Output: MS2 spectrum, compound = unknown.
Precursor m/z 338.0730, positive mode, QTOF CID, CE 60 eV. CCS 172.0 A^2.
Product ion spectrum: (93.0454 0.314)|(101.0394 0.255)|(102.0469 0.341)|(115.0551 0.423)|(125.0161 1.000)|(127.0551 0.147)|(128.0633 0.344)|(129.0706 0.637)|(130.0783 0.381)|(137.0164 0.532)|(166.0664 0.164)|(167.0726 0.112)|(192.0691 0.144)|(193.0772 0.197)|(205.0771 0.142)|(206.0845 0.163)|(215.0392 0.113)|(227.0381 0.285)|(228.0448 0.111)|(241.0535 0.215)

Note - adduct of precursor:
[M+H]+
What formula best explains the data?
C15H16ClN3O2S
Structure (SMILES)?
NS(=O)(=O)c1cccnc1NCC1(c2ccc(Cl)cc2)CC1
